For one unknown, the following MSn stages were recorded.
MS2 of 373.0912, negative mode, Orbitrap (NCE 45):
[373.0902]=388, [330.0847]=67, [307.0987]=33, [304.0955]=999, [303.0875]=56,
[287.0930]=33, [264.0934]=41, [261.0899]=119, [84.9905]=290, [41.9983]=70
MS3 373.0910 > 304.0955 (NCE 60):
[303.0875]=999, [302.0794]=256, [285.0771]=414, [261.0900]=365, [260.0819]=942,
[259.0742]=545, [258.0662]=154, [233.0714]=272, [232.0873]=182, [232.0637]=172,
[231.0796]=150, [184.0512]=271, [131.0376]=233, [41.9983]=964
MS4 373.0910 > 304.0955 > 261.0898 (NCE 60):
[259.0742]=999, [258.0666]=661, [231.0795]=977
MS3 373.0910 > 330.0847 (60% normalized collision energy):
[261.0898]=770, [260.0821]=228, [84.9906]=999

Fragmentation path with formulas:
C18H12F3N4O2- -(CF3)-> C17H12N4O2- -(CHNO)-> C16H11N3O-
C18H12F3N4O2- -(CHNO)-> C17H11F3N3O-
ADDUCT	[M-H]-
FORMULA	C18H13F3N4O2
CLASS	Diazines / Pyrimidines and pyrimidine derivatives
SMILES	NC(=O)c1cccc(-c2cc(Nc3ccc(OC(F)(F)F)cc3)ncn2)c1
NAME	GNF-2
